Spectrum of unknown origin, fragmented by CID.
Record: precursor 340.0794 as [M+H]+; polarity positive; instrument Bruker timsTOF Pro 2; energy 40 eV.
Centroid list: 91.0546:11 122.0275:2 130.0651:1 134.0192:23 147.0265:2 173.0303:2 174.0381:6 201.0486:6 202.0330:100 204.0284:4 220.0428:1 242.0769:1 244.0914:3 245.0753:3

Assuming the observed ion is [M+H]+, M is 340.0794 - 1.0073 = 339.0721 Da.
92 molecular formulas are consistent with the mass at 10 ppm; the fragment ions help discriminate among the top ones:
C14H15ClFN5S +0.2 ppm, 100%
C11H10FN7O5 -1.8 ppm, 100%
C14H17N3O3S2 +2.9 ppm, 100%
Explained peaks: C14H17N3O3S2 ties C11H10FN7O5. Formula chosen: C14H17N3O3S2 (+2.9 ppm, RDBE 8).
Assign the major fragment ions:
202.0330 C11H8NOS+, loss of C3H10N2O2S
201.0486 C11H9N2S+, loss of C3H9NO3S
174.0381 C10H8NS+, loss of C4H10N2O3S
91.0546 C7H7+, loss of C7H11N3O3S2; benzyl/tropylium
Likely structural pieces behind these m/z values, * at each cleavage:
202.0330 *C(=O)c1csc(Cc2ccccc2)n1
174.0381 *c1csc(Cc2ccccc2)n1
91.0546 *Cc1ccccc1
In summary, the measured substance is CS(=O)(=O)NCCNC(=O)c1csc(Cc2ccccc2)n1, of composition C14H17N3O3S2.
